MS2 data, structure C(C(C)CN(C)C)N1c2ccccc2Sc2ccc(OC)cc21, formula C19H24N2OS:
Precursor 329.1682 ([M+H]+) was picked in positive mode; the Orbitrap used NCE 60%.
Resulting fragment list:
58.0648 100 C3H8N+
100.1117 25 C6H14N+
210.0915 8 C14H12NO+
227.0401 3 C13H9NOS+
199.0450 3 C12H9NS+
42.0336 2 C2H4N+
